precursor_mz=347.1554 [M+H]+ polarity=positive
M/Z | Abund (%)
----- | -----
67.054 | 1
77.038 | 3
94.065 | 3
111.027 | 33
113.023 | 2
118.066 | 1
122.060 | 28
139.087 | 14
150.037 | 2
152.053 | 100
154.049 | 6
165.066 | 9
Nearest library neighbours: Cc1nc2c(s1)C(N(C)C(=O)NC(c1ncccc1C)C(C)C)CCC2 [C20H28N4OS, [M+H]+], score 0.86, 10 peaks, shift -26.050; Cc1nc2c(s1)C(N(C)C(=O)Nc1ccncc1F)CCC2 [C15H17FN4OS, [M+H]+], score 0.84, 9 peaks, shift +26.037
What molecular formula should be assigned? C17H22N4O2S
Q: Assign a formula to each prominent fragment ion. 165.066 C8H9N2O2+, 152.053 C8H10NS+, 139.087 C7H11N2O+, 122.060 C7H8NO+, 111.027 C6H7S+, 77.038 C6H5+
Substructure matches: methoxy; urea; pyridine; thiazole
SMILES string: O(C)c1cccc(CNC(=O)N(C)C2CCCc3nc(C)sc32)n1
Instrument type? Bruker timsTOF Pro 2
CE: 40 eV
CCS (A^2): 181.2
